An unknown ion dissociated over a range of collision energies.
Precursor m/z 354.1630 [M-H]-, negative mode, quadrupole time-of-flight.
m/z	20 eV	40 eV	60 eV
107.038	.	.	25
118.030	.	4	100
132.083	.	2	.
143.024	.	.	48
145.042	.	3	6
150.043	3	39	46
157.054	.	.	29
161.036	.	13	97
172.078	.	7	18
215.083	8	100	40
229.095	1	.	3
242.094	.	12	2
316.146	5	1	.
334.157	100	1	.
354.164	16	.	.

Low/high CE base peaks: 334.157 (C20H20N3O2-) / 118.030 (C7H4NO-).
{"fragments": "334.157 C20H20N3O2-; 242.094 C13H12N3O2-; 215.083 C12H11N2O2-; 161.036 C8H5N2O2-; 157.054 C10H7NO-; 143.024 C8H3N2O-; 118.030 C7H4NO-", "formula": "C20H22FN3O2", "name": "1-benzyl-N-(5-carbamoyl-2-fluorophenyl)piperidine-3-carboxamide", "smiles": "NC(=O)c1ccc(F)c(NC(=O)C2CCCN(Cc3ccccc3)C2)c1"}
